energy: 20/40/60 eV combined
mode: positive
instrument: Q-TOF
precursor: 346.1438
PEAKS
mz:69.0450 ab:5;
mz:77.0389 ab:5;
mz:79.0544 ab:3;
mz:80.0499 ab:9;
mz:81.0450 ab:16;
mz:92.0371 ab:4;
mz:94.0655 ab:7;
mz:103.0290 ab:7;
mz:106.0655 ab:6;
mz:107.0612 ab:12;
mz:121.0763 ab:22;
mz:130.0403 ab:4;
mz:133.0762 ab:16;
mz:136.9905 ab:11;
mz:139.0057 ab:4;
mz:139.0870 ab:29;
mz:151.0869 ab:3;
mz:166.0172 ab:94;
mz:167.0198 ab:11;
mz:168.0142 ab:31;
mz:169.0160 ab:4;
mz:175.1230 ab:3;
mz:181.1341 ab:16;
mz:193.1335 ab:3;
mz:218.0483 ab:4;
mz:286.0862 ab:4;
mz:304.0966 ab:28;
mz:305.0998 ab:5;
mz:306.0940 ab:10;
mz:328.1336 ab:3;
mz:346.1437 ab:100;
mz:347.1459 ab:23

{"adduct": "[M+H]+", "neutral_mass": "345.1356", "candidate_formulas": "C17H20ClN5O (+2.6 ppm), C11H22ClF2N5O3 (-4.1 ppm), C16H21F2NO5 (-6.5 ppm), C15H24NO6P (+7.0 ppm), C11H27N3O5S2 (-7.8 ppm); 64 CHNOPSFCl formulas within 10 ppm", "formula": "C17H20ClN5O", "precursor_ion": "C17H21ClN5O+", "neutral_losses": "C3H6 (propene) to 304.0966", "smiles": "CC(C)n1cc(C2CN(c3ncc(C#N)cc3Cl)CC2CO)cn1"}
